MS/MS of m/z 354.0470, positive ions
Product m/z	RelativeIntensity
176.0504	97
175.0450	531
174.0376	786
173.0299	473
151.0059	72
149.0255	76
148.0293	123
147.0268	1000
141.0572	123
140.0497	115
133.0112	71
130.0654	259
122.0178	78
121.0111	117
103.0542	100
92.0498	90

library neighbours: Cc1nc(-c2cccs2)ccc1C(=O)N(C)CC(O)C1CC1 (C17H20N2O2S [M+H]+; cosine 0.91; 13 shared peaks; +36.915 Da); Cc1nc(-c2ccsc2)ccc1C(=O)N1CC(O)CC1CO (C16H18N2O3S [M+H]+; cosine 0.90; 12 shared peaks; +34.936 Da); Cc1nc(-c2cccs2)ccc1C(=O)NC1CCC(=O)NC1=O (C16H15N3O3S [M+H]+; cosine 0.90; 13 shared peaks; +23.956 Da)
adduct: [M+H]+
neutral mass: 353.0390
formula: C18H12ClN3OS
fragments: 175.0450 C10H9NS+; 174.0376 C10H8NS+; 173.0299 C10H7NS+
smiles: Cc1nc(-c2cccs2)ccc1C(=O)Nc1ccc(Cl)c(C#N)c1
instrument: Bruker timsTOF Pro 2
collision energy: 60 eV
ccs: 189.7
